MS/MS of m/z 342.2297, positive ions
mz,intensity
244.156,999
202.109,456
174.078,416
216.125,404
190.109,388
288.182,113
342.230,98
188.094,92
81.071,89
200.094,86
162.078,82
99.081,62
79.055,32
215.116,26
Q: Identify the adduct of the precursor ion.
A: [M+H]+
Q: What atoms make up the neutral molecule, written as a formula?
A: C19H27N5O
Q: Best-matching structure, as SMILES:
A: CCN(CC1CC1)c1nnc(-c2ccccn2)n1CC1CCCCO1
Q: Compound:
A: N-(cyclopropylmethyl)-N-ethyl-4-[(oxan-2-yl)methyl]-5-(pyridin-2-yl)-4H-1,2,4-triazol-3-amine
Q: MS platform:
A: Bruker timsTOF Pro 2
Q: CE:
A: 40 eV
Q: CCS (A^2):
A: 180.6
